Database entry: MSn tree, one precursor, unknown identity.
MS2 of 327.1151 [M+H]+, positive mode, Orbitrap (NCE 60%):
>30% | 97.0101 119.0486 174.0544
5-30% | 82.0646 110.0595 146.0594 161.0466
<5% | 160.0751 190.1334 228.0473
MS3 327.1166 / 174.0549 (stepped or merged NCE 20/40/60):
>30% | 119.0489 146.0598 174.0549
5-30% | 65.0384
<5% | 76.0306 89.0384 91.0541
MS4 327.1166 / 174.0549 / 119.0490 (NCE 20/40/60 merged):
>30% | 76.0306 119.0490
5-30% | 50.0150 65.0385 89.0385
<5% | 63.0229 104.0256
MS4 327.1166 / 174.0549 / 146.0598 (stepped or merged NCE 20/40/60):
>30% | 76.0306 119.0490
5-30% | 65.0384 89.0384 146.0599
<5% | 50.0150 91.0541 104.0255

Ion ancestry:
C18H19N2O2S+, minus C8H11NS gives C10H8NO2+, minus C2HNO gives C8H7O+
C18H19N2O2S+, minus C8H11NS gives C10H8NO2+, minus CO gives C9H8NO+
Give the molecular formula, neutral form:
C18H18N2O2S
Compound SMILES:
COc1ccc2cc(C(=O)N(Cc3ccsc3)C3CC3)[nH]c2c1
